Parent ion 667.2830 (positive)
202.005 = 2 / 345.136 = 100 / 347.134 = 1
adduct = [2M+Na]+
formula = C15H22N4O2S
rdbe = 7
name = 1-({imidazo[2,1-b][1,3]thiazol-6-yl}methyl)-3-{[1-(2-methoxyethyl)cyclobutyl]methyl}urea
smiles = C1(CCOC)(CNC(=O)NCc2cn3ccsc3n2)CCC1
instrument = Bruker timsTOF Pro 2
collision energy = 40 eV
ccs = 253.0
